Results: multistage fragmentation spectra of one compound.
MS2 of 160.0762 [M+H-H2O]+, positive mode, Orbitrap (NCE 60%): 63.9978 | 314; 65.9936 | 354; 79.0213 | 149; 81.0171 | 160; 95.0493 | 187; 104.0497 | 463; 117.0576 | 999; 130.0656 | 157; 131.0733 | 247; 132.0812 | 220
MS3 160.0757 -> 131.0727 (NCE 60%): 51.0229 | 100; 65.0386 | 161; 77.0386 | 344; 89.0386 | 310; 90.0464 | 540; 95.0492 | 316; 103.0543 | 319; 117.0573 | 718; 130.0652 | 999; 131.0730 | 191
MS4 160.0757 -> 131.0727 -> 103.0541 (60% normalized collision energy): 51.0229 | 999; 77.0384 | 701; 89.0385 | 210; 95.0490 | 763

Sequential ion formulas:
C10H10NO+ -(CHO)-> C9H9N+ -(CH2N)-> C8H7+
formula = C10H11NO2
smiles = O=C(O)c1ccc2c(c1)CCCN2
